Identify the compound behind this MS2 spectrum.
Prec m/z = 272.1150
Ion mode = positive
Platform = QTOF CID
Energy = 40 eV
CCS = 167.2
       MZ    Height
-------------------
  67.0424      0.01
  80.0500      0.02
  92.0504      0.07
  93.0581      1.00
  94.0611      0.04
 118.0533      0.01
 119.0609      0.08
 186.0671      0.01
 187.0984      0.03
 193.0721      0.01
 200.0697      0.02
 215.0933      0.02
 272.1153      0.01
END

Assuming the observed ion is [M+H]+, M is 272.1150 - 1.0073 = 271.1077 Da.
10 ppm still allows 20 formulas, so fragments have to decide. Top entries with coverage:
C10H14FN5O3 -1.3 ppm, 98%
C13H13N5O2 +2.9 ppm, 100%
C11H18N3O3P -3.2 ppm, 100%
C12H18ClN3O2 -3.8 ppm, 97%
C8H14ClN9 +6.1 ppm, 95%
Equal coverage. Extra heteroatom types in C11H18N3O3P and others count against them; C13H13N5O2 stands (+2.9 ppm, RDBE 10).
Assigned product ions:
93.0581 C6H7N+, loss of C7H7N4O2
92.0504 C6H6N+, loss of C7H8N4O2
Substructures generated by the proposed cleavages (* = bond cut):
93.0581 *Cc1ccncc1
92.0504 *Cc1ccncc1
Final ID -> Cn1c(=O)c2c(ncn2Cc2ccncc2)n(C)c1=O | C13H13N5O2
